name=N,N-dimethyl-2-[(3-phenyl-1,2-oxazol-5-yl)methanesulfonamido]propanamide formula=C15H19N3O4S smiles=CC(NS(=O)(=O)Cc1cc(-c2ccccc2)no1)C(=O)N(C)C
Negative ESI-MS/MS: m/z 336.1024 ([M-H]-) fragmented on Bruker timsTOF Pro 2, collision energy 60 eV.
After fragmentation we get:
big peaks [>30%] | 63.963 [O2S-]
mid-size peaks [5-30%] | 64.972 [HO2S-],103.055,77.041 [C6H5-]
